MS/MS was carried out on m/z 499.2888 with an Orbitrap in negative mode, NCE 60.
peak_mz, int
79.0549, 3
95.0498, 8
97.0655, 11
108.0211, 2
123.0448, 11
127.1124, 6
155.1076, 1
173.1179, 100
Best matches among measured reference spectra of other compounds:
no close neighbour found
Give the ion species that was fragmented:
[M-H]-
Formula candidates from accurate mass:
C20H46Cl2N8S (+3.5 ppm), C21H43F3N6S2 (+3.6 ppm), C28H41FN4OS (-4.9 ppm), C26H44O9 (-4.9 ppm); 73 CHNOPSFCl formulas within 5 ppm
Molecular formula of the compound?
C26H44O9
Fragment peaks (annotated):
173.1179 C9H17O3-, 127.1124 C8H15O-, 123.0448 C7H7O2-, 97.0655 C6H9O-, 95.0498 C6H7O-
Is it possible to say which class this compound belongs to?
Lipids and lipid-like molecules > Fatty Acyls > Fatty acids and conjugates
Which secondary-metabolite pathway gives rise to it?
Polyketides / Linear polyketides
Structural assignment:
CC(=CC(=O)OCCCCCCCCC(=O)O)CC1OCC(CC2OC2C(C)C(C)O)C(O)C1O
What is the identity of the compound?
Mupirocin
Which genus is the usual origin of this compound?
Pseudomonas
